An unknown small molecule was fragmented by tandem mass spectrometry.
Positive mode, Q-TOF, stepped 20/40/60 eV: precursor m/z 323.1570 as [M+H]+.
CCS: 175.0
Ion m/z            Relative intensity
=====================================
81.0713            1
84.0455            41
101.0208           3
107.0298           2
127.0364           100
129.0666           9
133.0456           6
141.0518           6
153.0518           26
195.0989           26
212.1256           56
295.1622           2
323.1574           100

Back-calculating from [M+H]+, 323.1570 - 1.0073 yields a neutral mass of 322.1497 Da.
Candidate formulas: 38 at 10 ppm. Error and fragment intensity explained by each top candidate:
C12H26N4O2S2 0.0 ppm, 80%
C17H20F2N2O2 +1.4 ppm, 85%
C13H16F2N8 +9.7 ppm, 81%
Assigning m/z 129.0666 as C5H9N2O2+ works for C17H20F2N2O2; the same peak has no subformula in C13H16F2N8.
Taking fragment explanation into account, C17H20F2N2O2 ranks highest (+1.4 ppm; RDBE 8).
Fragment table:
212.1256 C12H16F2N+, loss of C5H5NO2
195.0989 C12H13F2+, loss of C5H8N2O2
153.0518 C9H7F2+, loss of C8H14N2O2
127.0364 C7H5F2+, loss of C10H16N2O2
84.0455 C4H6NO+, loss of C13H15F2NO
Substructure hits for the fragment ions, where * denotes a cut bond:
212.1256 *NCC1(c2c(F)cccc2F)CCCC1
195.0989 *CC1(c2c(F)cccc2F)CCCC1
84.0455 *C1CCC(=O)N1
All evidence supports C17H20F2N2O2 with the connectivity O=C1CCC(C(=O)NCC2(c3c(F)cccc3F)CCCC2)N1.
